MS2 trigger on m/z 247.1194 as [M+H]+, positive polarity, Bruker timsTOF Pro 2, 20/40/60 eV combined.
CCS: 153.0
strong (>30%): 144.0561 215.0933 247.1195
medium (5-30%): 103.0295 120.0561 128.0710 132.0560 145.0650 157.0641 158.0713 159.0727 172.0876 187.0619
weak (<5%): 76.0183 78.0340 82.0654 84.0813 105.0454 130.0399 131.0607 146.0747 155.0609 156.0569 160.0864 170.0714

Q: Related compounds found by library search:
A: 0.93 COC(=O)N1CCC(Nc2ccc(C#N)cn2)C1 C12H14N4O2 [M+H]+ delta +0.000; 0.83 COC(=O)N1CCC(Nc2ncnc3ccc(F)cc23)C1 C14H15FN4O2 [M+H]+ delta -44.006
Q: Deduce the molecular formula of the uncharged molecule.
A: C12H14N4O2
Q: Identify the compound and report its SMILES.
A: COC(=O)N1CCC(Nc2ncccc2C#N)C1
Q: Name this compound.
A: methyl 3-[(3-cyanopyridin-2-yl)amino]pyrrolidine-1-carboxylate
